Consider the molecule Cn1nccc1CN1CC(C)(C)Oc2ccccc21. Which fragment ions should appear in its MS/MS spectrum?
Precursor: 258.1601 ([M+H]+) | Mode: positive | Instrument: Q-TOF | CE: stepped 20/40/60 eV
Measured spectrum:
|peak_mz|rel_int|
|---:|---:|
|258.1610|1.00|
|176.1078|0.99|
|120.0448|0.78|
|95.0605|0.74|
|148.0764|0.29|
|163.0998|0.26|
|93.0336|0.14|
|83.0603|0.09|
|134.0604|0.07|
|65.0386|0.05|
|77.0385|0.05|
|80.0494|0.05|
|108.0447|0.05|
|160.0765|0.05|
|161.0836|0.04|
|92.0496|0.04|
|122.0603|0.04|
|133.0527|0.03|
|147.0701|0.02|
|107.0496|0.02|
Ion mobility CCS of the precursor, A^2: 163.7
